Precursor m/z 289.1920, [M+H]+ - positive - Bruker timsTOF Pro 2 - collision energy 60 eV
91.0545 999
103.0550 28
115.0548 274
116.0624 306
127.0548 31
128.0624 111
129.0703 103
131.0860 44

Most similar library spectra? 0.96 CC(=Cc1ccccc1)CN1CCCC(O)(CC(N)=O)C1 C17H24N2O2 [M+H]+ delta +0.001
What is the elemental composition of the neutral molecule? C17H24N2O2
Notes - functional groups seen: amide, alcohol, tertiary amine, benzene ring, piperidine
State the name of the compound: 2-{1-[(2-cyclopropylphenyl)methyl]-3-hydroxypiperidin-3-yl}acetamide
Best-matching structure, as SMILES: NC(=O)CC1(O)CCCN(Cc2ccccc2C2CC2)C1
